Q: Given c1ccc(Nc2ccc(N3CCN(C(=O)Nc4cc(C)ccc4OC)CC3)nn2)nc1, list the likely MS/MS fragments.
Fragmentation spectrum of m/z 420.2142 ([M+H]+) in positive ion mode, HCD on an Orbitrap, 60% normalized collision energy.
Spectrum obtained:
44.049 = 9 | 70.028 = 9 | 70.065 = 17 | 83.060 = 8 | 95.060 = 10 | 96.044 = 15 | 156.055 = 25 | 158.071 = 8 | 170.071 = 8 | 171.066 = 100 | 173.082 = 12 | 185.082 = 9 | 186.090 = 8 | 188.093 = 9 | 212.093 = 10 | 214.109 = 54 | 240.124 = 7 | 255.099 = 16 | 257.151 = 72 | 283.131 = 23
